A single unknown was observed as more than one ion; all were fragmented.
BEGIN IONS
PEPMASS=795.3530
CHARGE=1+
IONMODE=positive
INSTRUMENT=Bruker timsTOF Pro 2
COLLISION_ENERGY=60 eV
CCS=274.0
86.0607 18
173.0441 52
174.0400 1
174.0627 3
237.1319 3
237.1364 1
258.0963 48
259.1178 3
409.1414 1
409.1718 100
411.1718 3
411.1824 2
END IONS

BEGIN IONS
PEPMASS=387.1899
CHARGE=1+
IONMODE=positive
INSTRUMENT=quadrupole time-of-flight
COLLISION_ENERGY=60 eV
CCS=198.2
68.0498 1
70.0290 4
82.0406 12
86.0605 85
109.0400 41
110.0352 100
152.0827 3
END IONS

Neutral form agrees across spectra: 386.1819 from 795.3530 as [2M+Na]+, 386.1826 from 387.1899 as [M+H]+.
1. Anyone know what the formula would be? C17H22N8O3
2. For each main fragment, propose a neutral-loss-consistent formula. from the [M+H]+ precursor, 110.0352 C4H4N3O+, 109.0400 C5H5N2O+, 86.0605 C4H8NO+, 82.0406 C3H4N3+, 70.0290 C3H4NO+
3. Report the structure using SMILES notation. CC(C)n1ccc(NC(=O)N2CCOCC2c2noc(-c3cnn(C)c3)n2)n1
